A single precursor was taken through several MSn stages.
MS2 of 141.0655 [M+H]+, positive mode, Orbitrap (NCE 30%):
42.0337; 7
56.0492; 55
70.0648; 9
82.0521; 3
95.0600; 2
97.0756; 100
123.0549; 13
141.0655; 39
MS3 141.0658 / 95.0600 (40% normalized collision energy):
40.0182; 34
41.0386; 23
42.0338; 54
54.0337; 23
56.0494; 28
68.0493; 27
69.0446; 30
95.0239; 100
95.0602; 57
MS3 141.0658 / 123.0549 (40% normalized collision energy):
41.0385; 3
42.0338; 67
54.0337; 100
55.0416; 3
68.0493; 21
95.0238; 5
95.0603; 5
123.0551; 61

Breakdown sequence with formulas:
C6H9N2O2+, minus CH2O2 gives C5H7N2+
C6H9N2O2+, minus H2O gives C6H7N2O+
1. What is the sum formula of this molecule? C6H8N2O2
2. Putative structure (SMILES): Cc1cnn(C)c1C(=O)O
